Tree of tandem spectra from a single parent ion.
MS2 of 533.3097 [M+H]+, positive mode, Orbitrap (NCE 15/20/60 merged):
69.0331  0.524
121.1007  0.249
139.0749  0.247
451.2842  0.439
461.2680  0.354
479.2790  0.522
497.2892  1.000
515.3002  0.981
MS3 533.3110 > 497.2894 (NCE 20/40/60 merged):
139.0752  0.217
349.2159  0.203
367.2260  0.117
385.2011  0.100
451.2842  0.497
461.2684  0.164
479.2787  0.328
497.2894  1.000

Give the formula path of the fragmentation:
C30H45O8+ -(H4O2)-> C30H41O6+
FORMULA: C30H44O8
CLASS: Lipids and lipid-like molecules > Prenol lipids
NP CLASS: Terpenoids / Triterpenoids
SMILES: CC(CC(=O)CC(C)C1CC(=O)C2(C)C3=C(C(=O)C(O)C12C)C1(C)CCC(O)C(C)(C)C1CC3O)C(=O)O
NAME: Ganoderic Acid G
MAIN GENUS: Ganoderma
